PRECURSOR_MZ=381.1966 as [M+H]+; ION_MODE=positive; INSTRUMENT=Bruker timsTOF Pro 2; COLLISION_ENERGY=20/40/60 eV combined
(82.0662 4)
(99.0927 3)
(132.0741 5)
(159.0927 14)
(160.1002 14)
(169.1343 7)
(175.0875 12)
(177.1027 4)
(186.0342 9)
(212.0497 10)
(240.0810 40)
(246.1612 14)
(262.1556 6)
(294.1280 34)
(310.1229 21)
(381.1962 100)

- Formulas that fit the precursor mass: C18H28N4O3S (+2.9 ppm), C14H28N4O8 (-3.7 ppm), C15H30Cl2N6O (+9.2 ppm); 63 CHNOPSFCl formulas within 10 ppm
- Determine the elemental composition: C18H28N4O3S
- Top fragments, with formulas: 310.1229 C14H20N3O3S+; 294.1280 C14H20N3O2S+; 246.1612 C14H20N3O+; 169.1343 C9H17N2O+; 160.1002 C10H12N2+; 159.0927 C10H11N2+; 99.0927 C5H11N2+; 82.0662 C5H8N+
- Report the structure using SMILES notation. CCCC(=O)NC1CCCN(c2ccc(S(=O)(=O)NCC3CC3)cn2)C1
- Give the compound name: N-(1-{5-[(cyclopropylmethyl)sulfamoyl]pyridin-2-yl}piperidin-3-yl)butanamide
